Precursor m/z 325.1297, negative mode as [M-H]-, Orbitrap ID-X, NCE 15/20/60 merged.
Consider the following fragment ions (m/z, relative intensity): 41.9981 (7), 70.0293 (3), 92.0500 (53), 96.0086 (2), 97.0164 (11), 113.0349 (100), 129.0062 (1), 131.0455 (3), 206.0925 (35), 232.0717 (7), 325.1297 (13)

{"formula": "C17H18N4O3", "smiles": "O=C(CCC(=O)Nc1ccccc1)NNC(=O)Nc1ccccc1"}
